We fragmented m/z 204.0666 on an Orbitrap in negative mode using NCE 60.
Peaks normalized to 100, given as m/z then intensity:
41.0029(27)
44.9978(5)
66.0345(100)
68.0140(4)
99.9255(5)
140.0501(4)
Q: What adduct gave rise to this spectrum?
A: [M-H]-
Q: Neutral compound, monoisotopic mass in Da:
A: 205.0739
Q: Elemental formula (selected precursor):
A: C11H10NO3-
Q: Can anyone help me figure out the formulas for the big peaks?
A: 66.0345 C4H4N-; 44.9978 CHO2-; 41.0029 C2HO-
Q: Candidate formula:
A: C11H11NO3
Q: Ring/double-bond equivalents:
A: 7
Q: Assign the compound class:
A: Benzenoids / Benzene and substituted derivatives
Q: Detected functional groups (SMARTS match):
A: carboxylic acid; benzene ring
Q: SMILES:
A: c1cccc(C2=NOC(CC(=O)O)C2)c1
